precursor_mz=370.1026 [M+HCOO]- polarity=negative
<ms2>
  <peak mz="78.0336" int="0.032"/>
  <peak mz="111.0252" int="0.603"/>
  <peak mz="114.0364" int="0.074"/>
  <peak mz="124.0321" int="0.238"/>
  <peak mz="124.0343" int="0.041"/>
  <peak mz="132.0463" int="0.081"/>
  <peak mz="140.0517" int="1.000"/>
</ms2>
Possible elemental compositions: C15H14F3N3O2 (+1.8 ppm), C20H17ClFN (+3.2 ppm), C13H25ClNO2PS (+3.6 ppm), C10H15ClF3N7 (+4.4 ppm), C14H20N3O2PS (+9.3 ppm); 59 CHNOPSFCl formulas within 10 ppm. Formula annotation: C15H14F3N3O2. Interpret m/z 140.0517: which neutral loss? C9H8F2N2O3. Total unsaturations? 9. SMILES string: O=C(NCc1ccncc1)NCc1c(F)cccc1OC(F)F. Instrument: Bruker timsTOF Pro 2. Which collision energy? 60 eV. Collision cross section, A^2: 179.3.
